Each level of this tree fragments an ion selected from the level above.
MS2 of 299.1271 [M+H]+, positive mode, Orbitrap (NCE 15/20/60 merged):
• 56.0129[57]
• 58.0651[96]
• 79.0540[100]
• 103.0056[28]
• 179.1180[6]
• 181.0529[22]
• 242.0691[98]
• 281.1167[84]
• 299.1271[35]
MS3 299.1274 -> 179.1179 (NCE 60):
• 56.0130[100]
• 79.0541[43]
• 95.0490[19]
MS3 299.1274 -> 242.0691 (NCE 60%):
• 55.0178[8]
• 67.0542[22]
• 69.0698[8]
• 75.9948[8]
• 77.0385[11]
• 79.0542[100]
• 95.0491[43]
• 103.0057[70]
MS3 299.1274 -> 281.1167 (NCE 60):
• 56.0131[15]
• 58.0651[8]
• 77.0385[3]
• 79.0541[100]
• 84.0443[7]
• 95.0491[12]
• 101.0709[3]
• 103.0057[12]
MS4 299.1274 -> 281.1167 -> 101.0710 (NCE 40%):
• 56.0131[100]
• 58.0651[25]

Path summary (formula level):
C13H20ClN4O2+ -(C3H5ClN2O)-> C10H15N2O+
C13H20ClN4O2+ -(C3H7N)-> C10H13ClN3O2+
C13H20ClN4O2+ -(H2O)-> C13H18ClN4O+ -(C9H9ClN2)-> C4H9N2O+
{"formula": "C13H19ClN4O2", "smiles": "O=C(NC1CC(Cn2cc(Cl)cn2)CC1O)N1CCC1"}
